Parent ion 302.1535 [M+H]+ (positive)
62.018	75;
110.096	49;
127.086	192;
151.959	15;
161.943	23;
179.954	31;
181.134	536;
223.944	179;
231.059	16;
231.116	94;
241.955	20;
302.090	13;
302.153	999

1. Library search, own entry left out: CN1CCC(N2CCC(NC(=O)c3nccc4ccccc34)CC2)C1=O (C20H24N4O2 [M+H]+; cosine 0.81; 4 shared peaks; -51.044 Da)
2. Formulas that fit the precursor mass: C13H23N3O3S (+0.7 ppm), C13H20F5NO (-0.9 ppm), C8H18F3N7O2 (-3.9 ppm); 14 CHNOPSFCl formulas within 5 ppm
3. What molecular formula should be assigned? C13H23N3O3S
4. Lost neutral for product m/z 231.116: C3H5NO
5. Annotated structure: CN1CCC(N2CCC(NS(=O)(=O)C3CC3)CC2)C1=O
6. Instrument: Orbitrap ID-X
7. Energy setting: 20% (normalized)
